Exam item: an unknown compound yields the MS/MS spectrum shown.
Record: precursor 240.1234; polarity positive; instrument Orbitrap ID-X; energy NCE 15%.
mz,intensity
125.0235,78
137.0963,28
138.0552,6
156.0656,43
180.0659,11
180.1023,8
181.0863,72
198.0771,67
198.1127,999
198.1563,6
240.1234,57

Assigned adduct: [M+H]+. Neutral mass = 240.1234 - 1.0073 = 239.1161 Da.
Formula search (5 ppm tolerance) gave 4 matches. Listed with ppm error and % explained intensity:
C12H17NO4 +1.5 ppm, 94%
C10H19F2NOS +2.4 ppm, 91%
C9H18FNO5 -3.3 ppm, 5%
C10H19F2NOS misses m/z 180.1023; C12H17NO4 gets it as C10H14NO2+.
The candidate C12H17NO4 wins on explained fragment intensity; error +1.5 ppm, RDBE 5.
Given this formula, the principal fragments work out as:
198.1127 C10H16NO3+, loss of ketene (C2H2O)
198.0771 C9H12NO4+, loss of propene (C3H6)
181.0863 C10H13O3+, loss of C2H5NO
156.0656 C7H10NO3+, loss of C5H8O
125.0235 C6H5O3+, loss of C6H13NO
Structural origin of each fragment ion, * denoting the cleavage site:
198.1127 *NC(c1cc(OC)cc(=O)o1)C(C)C
198.0771 *C(NC(C)=O)c1cc(OC)cc(=O)o1
181.0863 *C(c1cc(OC)cc(=O)o1)C(C)C
156.0656 *NC(*)c1cc(OC)cc(=O)o1
Which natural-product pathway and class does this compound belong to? Polyketides; Cyclic polyketides; 2-pyrone derivatives
Reported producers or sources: Aspergillus niger
So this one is Campyrone C, C12H17NO4, with SMILES COc1cc(C(NC(C)=O)C(C)C)oc(=O)c1.
